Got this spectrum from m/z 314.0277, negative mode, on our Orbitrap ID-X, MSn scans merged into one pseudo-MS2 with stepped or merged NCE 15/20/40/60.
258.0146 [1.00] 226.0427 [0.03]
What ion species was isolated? [M-H]-
What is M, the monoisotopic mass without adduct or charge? 315.0345
Candidate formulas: C8H9ClF3N5O3 (+1.2 ppm), C14H10ClN5S (+1.4 ppm), C12H6FN7OS (+3.6 ppm), C7H14Cl2F3N3O3 (-4.6 ppm); 34 CHNOPSFCl formulas within 5 ppm
Formula: C14H10ClN5S
Canonical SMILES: Clc1ccc(C2C=C(c3cccs3)Nc3nnnn32)cc1
